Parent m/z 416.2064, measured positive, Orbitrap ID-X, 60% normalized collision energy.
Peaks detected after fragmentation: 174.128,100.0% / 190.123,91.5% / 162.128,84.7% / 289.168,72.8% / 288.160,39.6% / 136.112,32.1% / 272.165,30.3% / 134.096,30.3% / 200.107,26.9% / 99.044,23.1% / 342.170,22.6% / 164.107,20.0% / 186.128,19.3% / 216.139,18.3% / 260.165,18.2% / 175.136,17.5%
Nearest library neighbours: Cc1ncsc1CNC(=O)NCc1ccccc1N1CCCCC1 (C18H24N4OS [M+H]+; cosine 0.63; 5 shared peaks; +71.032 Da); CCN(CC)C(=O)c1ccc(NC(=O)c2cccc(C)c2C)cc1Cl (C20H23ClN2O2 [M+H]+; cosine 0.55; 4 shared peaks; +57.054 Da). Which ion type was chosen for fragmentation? [M+H]+. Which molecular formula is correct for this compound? C23H29NO6. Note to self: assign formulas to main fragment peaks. 190.123 C12H16NO+; 174.128 C12H16N+; 162.128 C11H16N+. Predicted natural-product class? Alkaloids; Ornithine alkaloids; Stemona alkaloids. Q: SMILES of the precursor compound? C1(C2CCC34C(=C(C)C(=O)C35OC(=O)C(C)=C5OC)CCCCN24)CC(C)C(=O)O1. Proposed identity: Protostemotinine.
